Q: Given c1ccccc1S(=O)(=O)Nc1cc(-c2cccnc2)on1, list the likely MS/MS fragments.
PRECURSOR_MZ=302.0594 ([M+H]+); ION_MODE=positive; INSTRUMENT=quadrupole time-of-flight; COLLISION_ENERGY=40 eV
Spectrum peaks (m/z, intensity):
≤ 5 % | 104.050	117.045 [C7H5N2+]	144.056 [C8H6N3+]
5–30 % | 79.042 [C5H5N+]	105.045	160.051 [C8H6N3O+]
> 30 % | 121.040	161.059
CCS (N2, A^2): 176.2
